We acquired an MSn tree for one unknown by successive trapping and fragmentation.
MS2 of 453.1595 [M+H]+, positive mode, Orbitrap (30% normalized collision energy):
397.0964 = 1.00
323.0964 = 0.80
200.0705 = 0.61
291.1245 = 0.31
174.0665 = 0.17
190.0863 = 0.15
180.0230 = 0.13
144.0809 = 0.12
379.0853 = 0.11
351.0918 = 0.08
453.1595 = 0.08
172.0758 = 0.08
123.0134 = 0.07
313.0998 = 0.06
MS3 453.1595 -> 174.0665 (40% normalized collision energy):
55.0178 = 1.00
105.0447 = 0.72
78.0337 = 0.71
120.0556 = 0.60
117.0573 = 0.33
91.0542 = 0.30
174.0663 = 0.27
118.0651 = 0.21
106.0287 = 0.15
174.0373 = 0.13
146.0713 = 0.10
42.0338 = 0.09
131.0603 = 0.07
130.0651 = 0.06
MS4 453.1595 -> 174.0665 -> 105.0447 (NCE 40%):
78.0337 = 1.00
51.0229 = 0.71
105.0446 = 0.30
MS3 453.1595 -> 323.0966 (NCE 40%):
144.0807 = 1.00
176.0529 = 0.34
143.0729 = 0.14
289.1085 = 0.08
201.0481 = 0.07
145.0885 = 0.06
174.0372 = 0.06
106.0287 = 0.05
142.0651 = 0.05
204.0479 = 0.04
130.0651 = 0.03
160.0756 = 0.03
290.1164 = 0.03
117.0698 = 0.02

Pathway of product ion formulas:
C23H25N4O4S+ -(C6H10O3)-> C17H15N4OS+
{"formula": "C23H24N4O4S", "smiles": "CC(C)(C)OC(=O)CN1C(=O)C(Sc2nnc(-c3ccncc3)o2)CCc2ccccc21"}
